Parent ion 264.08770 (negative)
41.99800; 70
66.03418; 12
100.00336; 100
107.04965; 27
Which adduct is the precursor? [M-H]-
Candidate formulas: C13H15NO5 (-0.2 ppm), C9H11F4N5 (-0.3 ppm), C11H17F2NO2S (+0.6 ppm), C7H16N5O4P (+3.7 ppm), C8H15F4NO4 (+4.7 ppm); 9 CHNOPSFCl formulas within 5 ppm
Composition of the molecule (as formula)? C13H15NO5
Peak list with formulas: 107.04965 C7H7O-; 100.00336 C3H2NO3-; 41.99800 CNO-
Are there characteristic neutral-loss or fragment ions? 41.99800 = cyanate
What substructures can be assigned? carboxylic acid, alcohol, carbamate, benzene ring, pyrrolidine
Known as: 1-Cbz-3-hydroxy-pyrrolidine-2-carboxylic acid
Q: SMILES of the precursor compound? O=C(O)C1C(O)CCN1C(=O)OCc1ccccc1
Instrument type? Orbitrap ID-X
Which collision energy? NCE 60%
